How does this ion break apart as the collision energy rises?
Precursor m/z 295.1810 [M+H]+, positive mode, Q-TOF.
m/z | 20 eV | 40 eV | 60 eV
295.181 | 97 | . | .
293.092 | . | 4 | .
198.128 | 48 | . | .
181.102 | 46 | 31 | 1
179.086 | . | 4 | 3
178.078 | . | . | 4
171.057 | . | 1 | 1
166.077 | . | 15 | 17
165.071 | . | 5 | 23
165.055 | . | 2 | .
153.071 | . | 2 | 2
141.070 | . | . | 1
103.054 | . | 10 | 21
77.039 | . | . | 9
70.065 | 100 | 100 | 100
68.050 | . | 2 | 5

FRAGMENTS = 198.128 C14H16N+, 181.102 C14H13+, 166.077 C13H10+, 165.071 C13H9+, 103.054 C8H7+, 70.065 C4H8N+
FORMULA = C19H22N2O
NAME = N-(2,2-diphenylethyl)pyrrolidine-2-carboxamide
SMILES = c1cccc(C(CNC(=O)C2CCCN2)c2ccccc2)c1
